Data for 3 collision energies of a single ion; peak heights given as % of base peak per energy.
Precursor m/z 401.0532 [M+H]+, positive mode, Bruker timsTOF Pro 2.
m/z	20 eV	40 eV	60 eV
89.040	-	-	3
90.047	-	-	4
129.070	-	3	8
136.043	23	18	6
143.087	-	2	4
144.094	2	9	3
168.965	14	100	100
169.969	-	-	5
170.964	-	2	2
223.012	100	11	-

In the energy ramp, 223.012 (C11H12Br+) starts as the base peak and 168.965 (C7H6Br+) ends as it.
Question: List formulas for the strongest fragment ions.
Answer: 223.012 C11H12Br+; 168.965 C7H6Br+; 136.043 C4H10NO2S+
Question: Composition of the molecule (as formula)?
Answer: C16H21BrN2O3S
Question: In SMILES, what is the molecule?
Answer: c1(C(NC(=O)NC2CCS(=O)(=O)C2)C2CCC2)ccc(Br)cc1
